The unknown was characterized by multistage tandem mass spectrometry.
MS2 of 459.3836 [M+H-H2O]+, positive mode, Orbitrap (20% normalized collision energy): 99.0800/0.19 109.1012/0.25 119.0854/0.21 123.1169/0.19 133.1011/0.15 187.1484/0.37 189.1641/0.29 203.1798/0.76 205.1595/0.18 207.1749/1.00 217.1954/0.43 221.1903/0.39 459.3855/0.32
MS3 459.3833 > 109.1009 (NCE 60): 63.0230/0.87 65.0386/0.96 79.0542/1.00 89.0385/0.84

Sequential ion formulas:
C30H51O3+ -(C22H38O3)-> C8H13+
FORMULA: C30H52O4
CLASS: Lipids and lipid-like molecules > Prenol lipids > Triterpenoids
SMILES: CC(C)=CCCC(C)(O)C1CCC2(C)C1C(O)CC1C3(C)CCC(O)C(C)(C)C3C(O)CC12C
NAME: Protopanaxatriol
MAIN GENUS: Panax
